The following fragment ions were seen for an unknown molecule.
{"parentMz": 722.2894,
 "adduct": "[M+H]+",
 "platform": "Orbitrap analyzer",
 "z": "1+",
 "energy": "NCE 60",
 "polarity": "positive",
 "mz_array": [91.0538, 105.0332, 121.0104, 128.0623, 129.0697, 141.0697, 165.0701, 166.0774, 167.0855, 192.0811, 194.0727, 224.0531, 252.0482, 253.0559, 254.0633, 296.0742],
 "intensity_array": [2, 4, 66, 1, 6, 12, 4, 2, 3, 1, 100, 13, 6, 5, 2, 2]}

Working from [M+H]+: M = 722.2894 - 1.0073 = 721.2821 Da.
There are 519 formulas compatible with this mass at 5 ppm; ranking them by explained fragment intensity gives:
C41H43N3O7S -0.1 ppm, 100%
C37H39F4N7O2S -0.1 ppm, 100%
C33H44F5N3O7S +0.2 ppm, 100%
C39H45F2N3O4S2 +0.2 ppm, 100%
Equal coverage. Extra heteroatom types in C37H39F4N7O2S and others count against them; C41H43N3O7S stands (-0.1 ppm, RDBE 22).
Reading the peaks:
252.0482 C15H10NOS+, loss of C26H34N2O6
224.0531 C14H10NS+, loss of C27H34N2O7
194.0727 C14H10O+, loss of C27H34N3O6S
141.0697 C11H9+, loss of C30H35N3O7S
129.0697 C10H9+, loss of C31H35N3O7S
This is Tubacin (C41H43N3O7S): O=C(CCCCCCC(=O)NO)Nc1ccc(C2OC(CSc3nc(-c4ccccc4)c(-c4ccccc4)o3)CC(c3ccc(CO)cc3)O2)cc1
